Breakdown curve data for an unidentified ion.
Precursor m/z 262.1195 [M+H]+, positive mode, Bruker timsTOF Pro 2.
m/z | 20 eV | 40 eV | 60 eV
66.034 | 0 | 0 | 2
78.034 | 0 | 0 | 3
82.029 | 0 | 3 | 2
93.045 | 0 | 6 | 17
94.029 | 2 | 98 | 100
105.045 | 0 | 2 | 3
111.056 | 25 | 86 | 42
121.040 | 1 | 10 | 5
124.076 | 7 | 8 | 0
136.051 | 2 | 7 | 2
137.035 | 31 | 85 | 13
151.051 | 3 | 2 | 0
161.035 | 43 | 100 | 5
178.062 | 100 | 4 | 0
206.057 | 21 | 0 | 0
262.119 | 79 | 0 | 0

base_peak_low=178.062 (C8H8N3O2+); base_peak_high=94.029 (C5H4NO+)
Annotated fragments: 206.057 C9H8N3O3+, 178.062 C8H8N3O2+, 137.035 C6H5N2O2+, 111.056 C5H7N2O+, 94.029 C5H4NO+, 93.045 C5H5N2+. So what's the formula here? C13H15N3O3. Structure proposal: CCC(C)c1cc(C(=O)Nc2ncccc2O)on1.
